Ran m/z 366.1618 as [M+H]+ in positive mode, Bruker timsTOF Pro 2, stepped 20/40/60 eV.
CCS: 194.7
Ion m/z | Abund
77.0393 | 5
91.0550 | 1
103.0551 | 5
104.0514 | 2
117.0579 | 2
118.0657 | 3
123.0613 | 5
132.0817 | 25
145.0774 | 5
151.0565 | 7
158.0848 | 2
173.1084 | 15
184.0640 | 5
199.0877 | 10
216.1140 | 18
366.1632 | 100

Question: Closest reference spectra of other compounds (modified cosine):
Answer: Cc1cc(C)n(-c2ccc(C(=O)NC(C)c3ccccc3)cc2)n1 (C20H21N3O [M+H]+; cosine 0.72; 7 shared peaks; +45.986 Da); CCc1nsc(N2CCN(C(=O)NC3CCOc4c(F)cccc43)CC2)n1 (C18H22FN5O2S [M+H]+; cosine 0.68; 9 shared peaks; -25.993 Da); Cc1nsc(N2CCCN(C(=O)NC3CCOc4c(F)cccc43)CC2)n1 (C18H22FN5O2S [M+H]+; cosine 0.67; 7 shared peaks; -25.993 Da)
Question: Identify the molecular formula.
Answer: C21H20FN3O2
Question: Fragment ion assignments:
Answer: 151.0565 C9H8FO+; 123.0613 C8H8F+
Question: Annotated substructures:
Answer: amide, benzene ring, pyrazole, aryl fluoride
Question: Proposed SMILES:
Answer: CCc1c(C(=O)NC2CCOc3c(F)cccc32)cnn1-c1ccccc1
